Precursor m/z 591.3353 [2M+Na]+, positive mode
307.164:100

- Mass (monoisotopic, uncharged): 284.1736
- Empirical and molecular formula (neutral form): C14H24N2O4
- Best-matching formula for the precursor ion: C28H48N4NaO8+
- Main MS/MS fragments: 307.164 C14H24N2NaO4+
- MS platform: Bruker timsTOF Pro 2
- Which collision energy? 40 eV
- Collision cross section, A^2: 255.1
